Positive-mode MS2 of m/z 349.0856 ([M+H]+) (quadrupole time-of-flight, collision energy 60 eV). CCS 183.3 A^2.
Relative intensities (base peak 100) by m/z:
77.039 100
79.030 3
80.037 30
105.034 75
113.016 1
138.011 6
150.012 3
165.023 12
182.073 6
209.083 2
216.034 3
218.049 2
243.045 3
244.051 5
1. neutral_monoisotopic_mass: 348.0778
2. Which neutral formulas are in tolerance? C19H13ClN4O (+1.5 ppm), C11H19F3N2O3S2 (-1.7 ppm), C22H9FN4 (-8.0 ppm); 114 CHNOPSFCl formulas within 10 ppm
3. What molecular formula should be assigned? C19H13ClN4O
4. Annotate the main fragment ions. 105.034 C7H5O+, 77.039 C6H5+
5. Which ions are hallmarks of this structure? 105.034 = benzoyl; 77.039 = phenyl
6. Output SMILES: c1(Cl)ccc(-c2nc3ncccn3c2NC(=O)c2ccccc2)cc1
